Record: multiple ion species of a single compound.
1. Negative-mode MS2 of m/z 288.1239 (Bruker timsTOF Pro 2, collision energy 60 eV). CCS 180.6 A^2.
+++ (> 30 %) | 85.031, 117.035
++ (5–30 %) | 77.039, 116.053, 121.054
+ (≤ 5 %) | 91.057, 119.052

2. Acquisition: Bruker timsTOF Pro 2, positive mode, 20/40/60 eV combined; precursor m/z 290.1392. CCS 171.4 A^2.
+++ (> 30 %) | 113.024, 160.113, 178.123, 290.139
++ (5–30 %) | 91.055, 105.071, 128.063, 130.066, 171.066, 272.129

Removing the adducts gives 289.1312 from 288.1239 as [M-H]-; 289.1319 from 290.1392 as [M+H]+.
Molecular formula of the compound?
C16H19NO4
What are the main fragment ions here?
from the [M+H]+ precursor, 272.129 C16H18NO3+; 178.123 C11H16NO+; 171.066 C8H11O4+; 160.113 C11H14N+; 113.024 C5H5O3+
Structure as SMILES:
CC1CN(C(=O)C2CC2C(=O)O)CC(c2ccccc2)O1
